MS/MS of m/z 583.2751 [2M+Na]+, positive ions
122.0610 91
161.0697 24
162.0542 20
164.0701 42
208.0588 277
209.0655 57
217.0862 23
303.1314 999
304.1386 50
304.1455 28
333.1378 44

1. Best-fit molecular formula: C14H20N2O4
2. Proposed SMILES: Cc1ccc(C(=O)NCC2(C(=O)O)CCOCC2)n1C
3. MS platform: Bruker timsTOF Pro 2
4. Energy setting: 60 eV
5. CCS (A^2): 232.5
